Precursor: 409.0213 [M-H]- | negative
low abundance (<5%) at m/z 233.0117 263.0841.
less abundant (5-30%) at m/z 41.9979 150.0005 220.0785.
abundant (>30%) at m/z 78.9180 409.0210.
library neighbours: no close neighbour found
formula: C17H19BrN2O3S
diagnostic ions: 78.9180 = bromide; 41.9979 = cyanate
smiles: CCCC1CCc2c(sc(NC(=O)c3ccc(Br)o3)c2C(N)=O)C1
instrument: Orbitrap ID-X
collision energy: NCE 20/45/60 merged
